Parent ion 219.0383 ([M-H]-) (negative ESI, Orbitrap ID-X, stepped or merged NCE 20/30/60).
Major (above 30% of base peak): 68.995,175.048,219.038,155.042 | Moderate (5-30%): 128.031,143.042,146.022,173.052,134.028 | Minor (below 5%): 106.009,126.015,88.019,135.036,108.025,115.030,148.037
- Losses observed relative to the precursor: CO2 (carbon dioxide) to 175.048
- Which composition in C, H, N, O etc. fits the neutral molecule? C8H7F3N2O2
- Annotation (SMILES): c1(C(F)(F)F)ccc(NCC(=O)O)nc1
